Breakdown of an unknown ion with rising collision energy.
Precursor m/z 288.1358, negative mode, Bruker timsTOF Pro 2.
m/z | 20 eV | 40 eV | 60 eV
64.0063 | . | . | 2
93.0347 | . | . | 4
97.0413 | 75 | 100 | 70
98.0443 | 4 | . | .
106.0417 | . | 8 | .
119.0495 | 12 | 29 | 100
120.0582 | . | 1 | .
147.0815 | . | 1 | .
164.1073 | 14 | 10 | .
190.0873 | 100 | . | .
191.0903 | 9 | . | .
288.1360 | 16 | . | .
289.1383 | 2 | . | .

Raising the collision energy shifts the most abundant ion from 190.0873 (C11H12NO2-) to 119.0495 (C8H7O-).
What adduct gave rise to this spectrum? [M-H]-
Which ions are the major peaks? 190.0873 C11H12NO2-; 164.1073 C10H14NO-; 119.0495 C8H7O-; 97.0413 C4H5N2O-
Give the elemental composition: C15H19N3O3
Propose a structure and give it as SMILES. Cc1cc(NC(=O)NC(C)CCc2ccc(O)cc2)on1
